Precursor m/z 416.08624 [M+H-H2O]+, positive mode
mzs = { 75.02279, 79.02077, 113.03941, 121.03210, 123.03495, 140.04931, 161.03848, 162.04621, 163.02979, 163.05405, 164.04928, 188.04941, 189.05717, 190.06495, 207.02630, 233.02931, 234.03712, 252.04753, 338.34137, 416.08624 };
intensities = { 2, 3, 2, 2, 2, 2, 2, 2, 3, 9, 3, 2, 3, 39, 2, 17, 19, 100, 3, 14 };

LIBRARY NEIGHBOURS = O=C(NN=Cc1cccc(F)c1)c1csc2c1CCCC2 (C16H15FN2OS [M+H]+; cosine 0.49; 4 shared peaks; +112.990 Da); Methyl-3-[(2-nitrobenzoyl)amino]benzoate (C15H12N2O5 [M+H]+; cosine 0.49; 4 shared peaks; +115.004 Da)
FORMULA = C23H16FN3O3S
FRAGMENTS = 252.04753 C15H10NOS+, 190.06495 C14H8N+, 163.05405 C13H7+
SMILES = O=C(CSc1nnc(-c2cccc(F)c2)o1)Nc1ccccc1C(=O)c1ccccc1
INSTRUMENT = Orbitrap ID-X, MSn scans merged into one pseudo-MS2
COLLISION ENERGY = stepped or merged NCE 20/30/40/60
